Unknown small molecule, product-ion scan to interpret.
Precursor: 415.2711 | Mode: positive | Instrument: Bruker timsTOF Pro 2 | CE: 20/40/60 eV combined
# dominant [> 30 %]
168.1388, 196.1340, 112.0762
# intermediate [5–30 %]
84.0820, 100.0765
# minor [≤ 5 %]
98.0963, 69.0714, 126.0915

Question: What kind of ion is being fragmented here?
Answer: [M+H]+
Question: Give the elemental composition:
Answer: C23H34N4O3
Question: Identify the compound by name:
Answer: N-({1-[4-methyl-2-(2-oxopiperidin-1-yl)pentanoyl]piperidin-4-yl}methyl)pyridine-2-carboxamide
Question: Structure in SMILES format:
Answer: CC(C)CC(C(=O)N1CCC(CNC(=O)c2ccccn2)CC1)N1CCCCC1=O
